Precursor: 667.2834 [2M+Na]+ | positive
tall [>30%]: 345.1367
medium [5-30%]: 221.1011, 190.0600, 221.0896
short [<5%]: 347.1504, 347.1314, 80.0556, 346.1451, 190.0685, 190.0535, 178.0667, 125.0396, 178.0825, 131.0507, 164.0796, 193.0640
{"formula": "C15H22N4O2S", "smiles": "COCCn1cc(NC(=O)N(C)C(C)c2ccc(C)s2)cn1", "instrument": "Bruker timsTOF Pro 2", "collision_energy": "60 eV", "ccs": "244.2"}
